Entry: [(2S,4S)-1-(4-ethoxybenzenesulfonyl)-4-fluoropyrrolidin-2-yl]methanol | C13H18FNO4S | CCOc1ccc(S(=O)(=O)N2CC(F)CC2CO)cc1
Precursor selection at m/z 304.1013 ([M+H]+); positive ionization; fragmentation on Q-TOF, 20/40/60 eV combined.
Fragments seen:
30-100%: [102.072 [C5H9FN+] 185.027 [C8H9O3S+] 121.065 [C8H9O+] 77.039 [C6H5+]]
5-30%: [109.028 91.054 [C7H7+] 82.065 [C5H8N+] 304.101 [C13H19FNO4S+]]
CCS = 164.1
